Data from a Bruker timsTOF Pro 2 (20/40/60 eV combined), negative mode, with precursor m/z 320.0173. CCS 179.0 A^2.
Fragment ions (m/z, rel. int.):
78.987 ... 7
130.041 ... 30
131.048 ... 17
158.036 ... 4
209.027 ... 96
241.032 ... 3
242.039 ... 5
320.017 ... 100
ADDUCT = [M-H]-
NEUTRAL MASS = 321.0242
FORMULA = C13H11N3O3S2
GROUPS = aniline nitrogen; sulfonamide; benzene ring; thiophene
SMILES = CS(=O)(=O)Nc1ccc(-c2noc(-c3ccsc3)n2)cc1
